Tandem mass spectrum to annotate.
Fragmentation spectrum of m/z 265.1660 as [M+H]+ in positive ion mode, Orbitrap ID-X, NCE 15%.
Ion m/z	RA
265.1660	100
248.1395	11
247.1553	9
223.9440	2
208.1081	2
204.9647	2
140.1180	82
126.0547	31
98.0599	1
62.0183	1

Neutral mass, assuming [M+H]+: 265.1660 - 1.0073 = 264.1587 Da.
4 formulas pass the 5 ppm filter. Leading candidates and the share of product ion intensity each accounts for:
C13H20N4O2 +0.4 ppm, 96%
C13H28OS2 +2.1 ppm, 8%
C8H21ClN8 +3.6 ppm, 57%
C10H21FN4O3 -4.0 ppm, 58%
The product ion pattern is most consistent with C13H20N4O2 (mass error +0.4 ppm, RDBE 6).
Explained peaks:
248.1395 C13H18N3O2+, loss of ammonia (H3N)
247.1553 C13H19N4O+, loss of water (H2O)
140.1180 C7H14N3+, loss of C6H7NO2
126.0547 C6H8NO2+, loss of C7H13N3
Observed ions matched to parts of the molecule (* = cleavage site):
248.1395 *CCC(CC(*)=O)C(=O)Nc1cnn(CC(C)C)c1
140.1180 *Nc1cnn(CC(C)C)c1
126.0547 *C(=O)C1CCNC(=O)C1
Everything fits CC(C)Cn1cc(NC(=O)C2CCNC(=O)C2)cn1, a C13H20N4O2 molecule.
